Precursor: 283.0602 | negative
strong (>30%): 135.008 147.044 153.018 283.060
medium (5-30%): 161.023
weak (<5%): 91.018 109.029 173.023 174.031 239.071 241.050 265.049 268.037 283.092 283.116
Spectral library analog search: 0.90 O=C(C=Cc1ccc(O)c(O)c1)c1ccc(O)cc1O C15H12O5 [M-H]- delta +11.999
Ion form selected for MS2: [M-H]-
What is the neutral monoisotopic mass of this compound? 284.0685
Write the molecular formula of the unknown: C16H12O5
Formula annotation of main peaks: 161.023 C9H5O3-; 147.044 C9H7O2-; 135.008 C7H3O3-
Double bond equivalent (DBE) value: 11
Biosynthetic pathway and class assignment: Shikimates and Phenylpropanoids > Flavonoids > Aurones
Does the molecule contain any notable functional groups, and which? ketone, phenol, benzene ring
Connectivity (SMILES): O=C1C(=Cc2ccc(O)c(O)c2)COc2cc(O)ccc21
Proper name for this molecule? Sappanone a
Typical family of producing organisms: Fabaceae
Which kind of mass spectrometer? Orbitrap ID-X
Which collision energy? NCE 20%
